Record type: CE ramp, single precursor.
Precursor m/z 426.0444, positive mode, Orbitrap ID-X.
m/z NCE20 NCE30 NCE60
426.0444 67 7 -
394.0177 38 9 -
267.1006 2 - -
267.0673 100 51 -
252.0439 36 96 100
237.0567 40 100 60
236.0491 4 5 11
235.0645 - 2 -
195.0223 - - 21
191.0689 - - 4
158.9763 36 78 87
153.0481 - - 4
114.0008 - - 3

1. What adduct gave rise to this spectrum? [M+H]+
2. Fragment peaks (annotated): 394.0177 C17H14Cl2N3O2S+, 252.0439 C10H10N3O3S+, 236.0491 C10H10N3O2S+, 158.9763 C7H5Cl2+
3. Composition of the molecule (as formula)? C18H17Cl2N3O3S
4. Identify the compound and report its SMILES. Cn1c(=O)n(C)c(=O)c2c(SCc3ccc(Cl)cc3Cl)c(COC)cnc21
